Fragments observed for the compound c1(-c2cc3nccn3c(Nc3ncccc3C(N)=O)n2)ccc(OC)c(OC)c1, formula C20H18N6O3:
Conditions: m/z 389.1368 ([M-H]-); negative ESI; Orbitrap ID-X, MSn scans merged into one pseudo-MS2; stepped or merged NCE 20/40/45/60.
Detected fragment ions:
| m/z | rel. int. | ion |
|---|---|---|
| 81.0457 | 3 |  |
| 106.0409 | 14 | C5H4N3- |
| 143.0613 | 3 |  |
| 161.0464 | 4 |  |
| 183.0672 | 4 |  |
| 211.0618 | 4 |  |
| 225.0775 | 4 | C12H9N4O- |
| 226.0727 | 28 |  |
| 239.0567 | 32 |  |
| 253.0722 | 10 | C13H9N4O2- |
| 254.0800 | 11 |  |
| 269.1034 | 23 | C14H13N4O2- |
| 292.0591 | 6 |  |
| 307.0823 | 4 |  |
| 316.0824 | 4 |  |
| 331.0943 | 3 | C17H11N6O2- |
| 359.0883 | 20 | C18H11N6O3- |
| 373.1042 | 6 | C19H13N6O3- |
| 374.1115 | 4 | C19H14N6O3- |
| 389.1349 | 100 | C20H17N6O3- |
